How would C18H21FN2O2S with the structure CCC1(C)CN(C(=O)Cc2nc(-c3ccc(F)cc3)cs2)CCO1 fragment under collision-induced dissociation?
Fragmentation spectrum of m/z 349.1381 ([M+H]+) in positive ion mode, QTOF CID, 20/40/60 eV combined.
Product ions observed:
112.113 <0.05> C7H14N+, 130.124 <0.17> C7H16NO+, 152.010 <0.51>, 192.029 <0.31> C10H7FNS+, 219.040 <0.03> C11H8FN2S+,
220.024 <0.34> C11H7FNOS+, 263.066 <0.18> C13H12FN2OS+, 281.076 <0.11> C13H14FN2O2S+, 331.128 <0.43> C18H20FN2OS+, 349.139 <1.00> C18H22FN2O2S+
